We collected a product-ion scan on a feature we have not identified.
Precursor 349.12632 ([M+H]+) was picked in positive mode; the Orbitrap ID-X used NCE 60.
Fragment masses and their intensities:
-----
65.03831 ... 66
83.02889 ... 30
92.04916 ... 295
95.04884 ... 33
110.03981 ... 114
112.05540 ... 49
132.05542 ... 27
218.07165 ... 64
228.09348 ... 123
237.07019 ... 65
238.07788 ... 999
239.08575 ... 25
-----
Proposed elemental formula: C20H14F2N4
Structure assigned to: N2,N3-bis(4-fluorophenyl)quinoxaline-2,3-diamine
What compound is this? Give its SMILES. Fc1ccc(Nc2nc3ccccc3nc2Nc2ccc(F)cc2)cc1
